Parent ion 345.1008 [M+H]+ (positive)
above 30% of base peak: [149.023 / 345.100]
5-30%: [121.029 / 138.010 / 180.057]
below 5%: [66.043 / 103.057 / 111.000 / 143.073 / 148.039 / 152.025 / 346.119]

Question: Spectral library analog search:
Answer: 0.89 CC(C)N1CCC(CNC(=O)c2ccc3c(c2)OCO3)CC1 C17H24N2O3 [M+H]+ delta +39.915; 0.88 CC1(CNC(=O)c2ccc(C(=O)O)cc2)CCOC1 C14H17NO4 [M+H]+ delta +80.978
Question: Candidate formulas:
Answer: C18H17ClN2O3 (+2.2 ppm), C16H19ClF2N2S (+2.8 ppm), C16H21FO3S2 (+5.5 ppm), C11H11F3N8O2 (-6.3 ppm), C23H17ClO (-9.5 ppm); 94 CHNOPSFCl formulas within 10 ppm
Question: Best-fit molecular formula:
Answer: C18H17ClN2O3
Question: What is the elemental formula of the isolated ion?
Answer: C18H18ClN2O3+
Question: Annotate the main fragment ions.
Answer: 180.057 C10H11ClN+; 149.023 C8H5O3+; 138.010 C7H5ClN+; 121.029 C7H5O2+; 111.000 C6H4Cl+
Question: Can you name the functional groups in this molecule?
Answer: amide; aniline nitrogen; benzene ring; pyrrolidine; aryl chloride
Question: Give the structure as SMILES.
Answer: N(C(=O)c1cccc2c1OCO2)C1CCN(c2cccc(Cl)c2)C1
Question: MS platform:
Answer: Bruker timsTOF Pro 2
Question: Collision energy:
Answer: 20/40/60 eV combined
Question: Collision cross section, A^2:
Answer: 172.3
